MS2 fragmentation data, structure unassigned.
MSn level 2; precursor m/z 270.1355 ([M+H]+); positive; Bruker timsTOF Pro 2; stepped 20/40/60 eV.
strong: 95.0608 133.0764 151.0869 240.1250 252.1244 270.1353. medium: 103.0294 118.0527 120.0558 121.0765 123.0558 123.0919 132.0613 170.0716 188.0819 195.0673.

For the [M+H]+ case the neutral comes to 270.1355 - 1.0073 = 269.1282 Da.
Entry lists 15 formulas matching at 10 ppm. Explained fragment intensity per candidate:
C14H15N5O +2.1 ppm, 98%
C11H16FN5O2 -2.2 ppm, 64%
C10H20FNO6 +2.8 ppm, 37%
C12H20N3O2P -4.1 ppm, 54%
C13H20ClN3O -4.7 ppm, 48%
Of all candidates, C14H15N5O explains the product ions best (+2.1 ppm, RDBE 10).
Given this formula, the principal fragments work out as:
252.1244 C14H14N5+, loss of water (H2O)
240.1250 C13H14N5+, loss of formaldehyde (CH2O)
188.0819 C10H10N3O+, loss of C4H6N2
151.0869 C8H11N2O+, loss of C6H5N3
133.0764 C8H9N2+, loss of C6H7N3O
123.0558 C6H7N2O+, loss of C8H9N3
121.0765 C7H9N2+, loss of C7H7N3O
103.0294 C6H3N2+, loss of C8H13N3O
95.0608 C5H7N2+, loss of C9H9N3O
Verdict: Cn1cc(C2OCCC2Nc2cc(C#N)ccn2)cn1 (formula C14H15N5O).
Any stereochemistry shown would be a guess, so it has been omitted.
